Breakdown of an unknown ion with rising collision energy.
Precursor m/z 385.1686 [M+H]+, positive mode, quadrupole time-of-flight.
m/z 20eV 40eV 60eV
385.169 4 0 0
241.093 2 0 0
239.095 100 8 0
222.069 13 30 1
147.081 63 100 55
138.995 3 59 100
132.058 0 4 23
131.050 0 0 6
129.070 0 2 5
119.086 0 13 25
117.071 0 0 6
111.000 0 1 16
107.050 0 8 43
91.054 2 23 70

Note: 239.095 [C12H16ClN2O+] is the top peak at low CE, replaced by 138.995 [C7H4ClO+] once the energy is high.
Fragment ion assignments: 239.095 C12H16ClN2O+, 222.069 C12H13ClNO+, 147.081 C10H11O+, 138.995 C7H4ClO+, 119.086 C9H11+, 111.000 C6H4Cl+, 107.050 C7H7O+, 91.054 C7H7+. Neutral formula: C22H25ClN2O2. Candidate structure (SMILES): O=C(c1ccccc1Cl)N1CCC(NC2CCCOc3ccccc32)CC1.
